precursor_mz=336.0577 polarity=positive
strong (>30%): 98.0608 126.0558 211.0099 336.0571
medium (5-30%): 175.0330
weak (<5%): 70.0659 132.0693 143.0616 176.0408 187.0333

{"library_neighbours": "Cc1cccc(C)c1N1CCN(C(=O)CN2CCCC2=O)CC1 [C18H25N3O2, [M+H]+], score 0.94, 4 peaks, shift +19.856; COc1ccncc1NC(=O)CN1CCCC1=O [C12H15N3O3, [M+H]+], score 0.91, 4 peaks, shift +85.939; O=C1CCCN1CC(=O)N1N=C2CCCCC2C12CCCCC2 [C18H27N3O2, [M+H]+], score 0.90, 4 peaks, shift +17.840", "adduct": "[M+H]+", "formula": "C15H14ClN3O2S", "smiles": "O=C(CN1CCCC1=O)Nc1cccnc1-c1ccc(Cl)s1", "instrument": "Bruker timsTOF Pro 2", "collision_energy": "20/40/60 eV combined"}
